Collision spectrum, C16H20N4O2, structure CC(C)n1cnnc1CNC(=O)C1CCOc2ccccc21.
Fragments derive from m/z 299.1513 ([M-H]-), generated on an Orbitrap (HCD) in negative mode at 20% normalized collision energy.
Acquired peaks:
# strong
133.0653 [C9H9O-], 257.1036 [C13H13N4O2-], 299.1507 [C16H19N4O2-]
# medium
97.0515 [C3H5N4-], 159.0445 [C10H7O2-]
